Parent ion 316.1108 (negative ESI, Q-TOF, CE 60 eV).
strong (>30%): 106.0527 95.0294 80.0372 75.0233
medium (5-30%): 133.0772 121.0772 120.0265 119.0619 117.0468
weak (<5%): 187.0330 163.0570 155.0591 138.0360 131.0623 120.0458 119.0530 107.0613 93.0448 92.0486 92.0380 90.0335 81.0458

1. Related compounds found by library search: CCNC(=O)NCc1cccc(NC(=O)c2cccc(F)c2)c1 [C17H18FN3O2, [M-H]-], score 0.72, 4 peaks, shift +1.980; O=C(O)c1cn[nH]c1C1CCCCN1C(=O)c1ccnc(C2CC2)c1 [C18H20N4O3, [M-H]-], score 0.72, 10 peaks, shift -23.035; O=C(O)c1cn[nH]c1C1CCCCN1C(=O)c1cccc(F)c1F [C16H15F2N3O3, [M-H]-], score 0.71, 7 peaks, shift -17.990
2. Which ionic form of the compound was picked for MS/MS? [M-H]-
3. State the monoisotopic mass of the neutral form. 317.1176
4. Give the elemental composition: C16H16FN3O3
5. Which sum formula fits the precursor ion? C16H15FN3O3-
6. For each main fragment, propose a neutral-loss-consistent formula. 133.0772 C8H9N2-; 95.0294 C6H4F-; 75.0233 C6H3-
7. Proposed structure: O=C(O)c1cn[nH]c1C1CCCCN1C(=O)c1cccc(F)c1
